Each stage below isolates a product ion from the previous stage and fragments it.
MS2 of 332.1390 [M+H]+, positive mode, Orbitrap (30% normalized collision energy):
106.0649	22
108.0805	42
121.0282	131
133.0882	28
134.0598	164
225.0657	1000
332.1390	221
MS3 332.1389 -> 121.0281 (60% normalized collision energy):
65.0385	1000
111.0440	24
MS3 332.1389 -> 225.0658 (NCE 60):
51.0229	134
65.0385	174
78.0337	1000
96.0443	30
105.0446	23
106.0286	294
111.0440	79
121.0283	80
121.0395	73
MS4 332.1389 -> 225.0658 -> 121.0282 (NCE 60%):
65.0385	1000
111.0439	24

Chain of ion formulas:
C20H18N3O2+ -(C7H9N)-> C13H9N2O2+
Provide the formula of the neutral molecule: C20H17N3O2
Predicted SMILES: CN(C(=O)c1ccc(NC(=O)c2ccncc2)cc1)c1ccccc1
